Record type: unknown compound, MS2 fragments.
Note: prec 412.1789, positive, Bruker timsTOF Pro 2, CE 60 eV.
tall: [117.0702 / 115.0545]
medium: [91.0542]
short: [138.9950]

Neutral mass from [M+H]+: 412.1789 - 1.0073 = 411.1716 Da.
Mass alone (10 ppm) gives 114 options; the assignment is C23H26ClN3O2, error +0.7 ppm, RDBE 12.
Fragment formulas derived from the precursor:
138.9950 C7H4ClO+, loss of C16H23N3O
117.0702 C9H9+, loss of C14H18ClN3O2
115.0545 C9H7+, loss of C14H20ClN3O2
91.0542 C7H7+, loss of C16H20ClN3O2; benzyl/tropylium
Parts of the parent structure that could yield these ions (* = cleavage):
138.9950 *C(=O)c1ccc(Cl)cc1
117.0702 *CC=Cc1ccccc1
115.0545 *CC=Cc1ccccc1
Final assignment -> 4-chloro-N-{3-oxo-3-[4-(3-phenylprop-2-en-1-yl)piperazin-1-yl]propyl}benzamide, C23H26ClN3O2, O=C(NCCC(=O)N1CCN(CC=Cc2ccccc2)CC1)c1ccc(Cl)cc1
